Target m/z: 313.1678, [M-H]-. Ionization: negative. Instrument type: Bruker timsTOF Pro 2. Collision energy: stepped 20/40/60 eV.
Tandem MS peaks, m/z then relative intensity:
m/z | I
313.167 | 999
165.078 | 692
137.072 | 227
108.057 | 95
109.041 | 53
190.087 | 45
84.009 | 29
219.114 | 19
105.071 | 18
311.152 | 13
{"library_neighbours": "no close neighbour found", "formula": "C17H22N4O2", "precursor_ion": "C17H21N4O2-", "name": "2-(4-cyclopropyl-1H-1,2,3-triazol-1-yl)-N-[1-hydroxy-3-(2-methylphenyl)propan-2-yl]acetamide", "smiles": "Cc1ccccc1CC(CO)NC(=O)Cn1cc(C2CC2)nn1"}
